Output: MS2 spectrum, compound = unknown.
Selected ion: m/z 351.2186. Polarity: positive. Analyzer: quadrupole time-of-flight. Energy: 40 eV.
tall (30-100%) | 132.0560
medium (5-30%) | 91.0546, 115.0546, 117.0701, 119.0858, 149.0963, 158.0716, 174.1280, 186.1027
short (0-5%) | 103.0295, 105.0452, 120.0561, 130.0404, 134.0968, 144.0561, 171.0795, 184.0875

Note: [M+H]+ assumed; M = 351.2186 - 1.0073 = 350.2113 Da.
Candidates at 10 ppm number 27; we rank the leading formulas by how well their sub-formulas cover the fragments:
C21H26N4O +1.9 ppm, 100%
C18H27FN4O2 -1.4 ppm, 99%
C18H30N4OS -7.7 ppm, 99%
C21H26N4O and C18H27FN4O2 tie on the fragments. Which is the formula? C21H26N4O (+1.9 ppm, RDBE 11).
Here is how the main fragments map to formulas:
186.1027 C11H12N3+, loss of C10H15NO
158.0716 C9H8N3+, loss of C12H19NO
132.0560 C7H6N3+, loss of C14H21NO
117.0701 C9H9+, loss of C12H18N4O
91.0546 C7H7+, loss of C14H20N4O; benzyl/tropylium
Parts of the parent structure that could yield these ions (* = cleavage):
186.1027 *C1CCN(c2ccc(C#N)cn2)CC1
117.0701 *C(C)C(*)c1ccccc1
91.0546 *C(*)c1ccccc1
Output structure COC(c1ccccc1)C(C)NC1CCN(c2ccc(C#N)cn2)CC1, formula C21H26N4O.
